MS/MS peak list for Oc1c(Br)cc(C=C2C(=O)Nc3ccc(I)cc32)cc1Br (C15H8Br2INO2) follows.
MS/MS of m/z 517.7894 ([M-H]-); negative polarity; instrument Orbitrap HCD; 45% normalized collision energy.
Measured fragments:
{78.919, 1.00}(Br-)  {126.905, 0.43}(I-)  {389.876, 0.13}(C15H6Br2NO2-)  {390.883, 0.83}(C15H7Br2NO2-)  {393.870, 0.24}(C14H6BrIN-)  {437.862, 0.11}(C15H6BrINO2-)  {438.869, 0.13}(C15H7BrINO2-)  {517.787, 0.27}(C15H7Br2INO2-)
